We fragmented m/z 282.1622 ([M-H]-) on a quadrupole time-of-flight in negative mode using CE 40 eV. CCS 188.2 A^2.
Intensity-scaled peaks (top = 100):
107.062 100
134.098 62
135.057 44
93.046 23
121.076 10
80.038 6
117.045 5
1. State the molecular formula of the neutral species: C17H21N3O
2. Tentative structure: CCc1cc(NC(=O)C2CCc3cncn3C2)ccc1C
